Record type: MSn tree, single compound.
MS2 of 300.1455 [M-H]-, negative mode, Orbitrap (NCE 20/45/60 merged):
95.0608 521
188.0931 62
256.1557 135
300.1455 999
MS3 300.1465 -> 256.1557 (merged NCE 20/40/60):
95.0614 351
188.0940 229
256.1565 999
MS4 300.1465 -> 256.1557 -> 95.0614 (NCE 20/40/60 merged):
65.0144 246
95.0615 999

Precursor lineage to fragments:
C15H18N5O2- -(CO2)-> C14H18N5- -(C9H11N3)-> C5H7N2-
Assigned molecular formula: C15H19N5O2. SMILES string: N1(c2ccc(-n3nc(C)cc3C)nn2)CCCC(C(=O)O)C1.
